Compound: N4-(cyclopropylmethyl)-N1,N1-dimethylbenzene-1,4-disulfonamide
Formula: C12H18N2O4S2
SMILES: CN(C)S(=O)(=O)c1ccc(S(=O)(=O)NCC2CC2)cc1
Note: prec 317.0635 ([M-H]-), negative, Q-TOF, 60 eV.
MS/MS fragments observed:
strong (>30%): 104.051 120.045 139.993 144.082 145.090 209.052
medium (5-30%): 63.962 64.970 76.032 92.027 132.012 134.027 160.075 160.079 161.085 168.012
weak (<5%): 91.043 118.028 155.006 208.044
